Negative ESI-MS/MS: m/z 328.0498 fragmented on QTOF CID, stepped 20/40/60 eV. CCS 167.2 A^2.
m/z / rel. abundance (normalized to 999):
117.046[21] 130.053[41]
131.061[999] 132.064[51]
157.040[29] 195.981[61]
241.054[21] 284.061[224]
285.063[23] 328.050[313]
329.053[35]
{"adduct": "[M-H]-", "formula": "C16H12ClN3O3", "fragments": "284.061 C15H11ClN3O-, 195.981 C8H3ClNO3-, 131.061 C8H7N2-, 130.053 C8H6N2-", "smiles": "c1c(NC(=O)Cc2n[nH]c3ccccc23)cc(Cl)cc1C(=O)O", "name": "3-chloro-5-[2-(1H-indazol-3-yl)acetamido]benzoic acid"}
